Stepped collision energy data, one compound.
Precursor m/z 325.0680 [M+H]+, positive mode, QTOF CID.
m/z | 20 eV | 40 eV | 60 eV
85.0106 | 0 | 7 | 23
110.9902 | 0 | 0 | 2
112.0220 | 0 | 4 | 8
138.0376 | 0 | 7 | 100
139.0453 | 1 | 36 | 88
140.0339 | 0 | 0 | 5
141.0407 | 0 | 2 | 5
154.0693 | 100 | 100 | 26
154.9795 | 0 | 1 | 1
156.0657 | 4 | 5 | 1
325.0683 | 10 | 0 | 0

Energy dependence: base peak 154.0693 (C8H12NS+) at low CE -> 138.0376 (C7H8NS+) at high CE.
Question: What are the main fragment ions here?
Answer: 154.0693 C8H12NS+, 139.0453 C7H9NS+, 138.0376 C7H8NS+, 85.0106 C4H5S+
Question: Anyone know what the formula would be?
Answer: C14H16N2O3S2
Question: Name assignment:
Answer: 5-({1-[2-(propan-2-yl)-1,3-thiazol-4-yl]ethyl}carbamoyl)thiophene-2-carboxylic acid
Question: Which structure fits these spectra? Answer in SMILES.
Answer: c1cc(C(=O)NC(C)c2csc(C(C)C)n2)sc1C(=O)O
